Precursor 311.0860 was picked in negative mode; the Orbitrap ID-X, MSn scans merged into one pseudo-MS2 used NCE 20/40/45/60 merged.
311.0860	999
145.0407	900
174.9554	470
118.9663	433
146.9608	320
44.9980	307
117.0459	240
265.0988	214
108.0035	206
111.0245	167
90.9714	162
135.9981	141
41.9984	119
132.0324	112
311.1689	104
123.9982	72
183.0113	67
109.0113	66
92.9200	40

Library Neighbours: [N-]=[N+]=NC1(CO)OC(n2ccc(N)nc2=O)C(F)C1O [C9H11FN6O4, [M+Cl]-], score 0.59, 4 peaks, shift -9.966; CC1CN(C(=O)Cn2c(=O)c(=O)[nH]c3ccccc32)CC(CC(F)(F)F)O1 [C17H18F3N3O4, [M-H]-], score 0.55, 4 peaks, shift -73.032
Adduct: [M-H]-
Candidate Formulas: C17H16N2O2S (+0.1 ppm), C15H18FO4P (+1.9 ppm), C9H20N4O4S2 (+2.2 ppm), C8H16F4N2O6 (-3.8 ppm), C10H19ClFN4O2P (+4.7 ppm); 26 CHNOPSFCl formulas within 5 ppm
Formula: C17H16N2O2S
Fragments: 145.0407 C8H5N2O-, 135.9981 C7H4OS-, 117.0459 C7H5N2-, 108.0035 C6H4S-, 41.9984 CNO-
Smiles: CCSc1ccc(C(=O)N2CC(=O)Nc3ccccc32)cc1
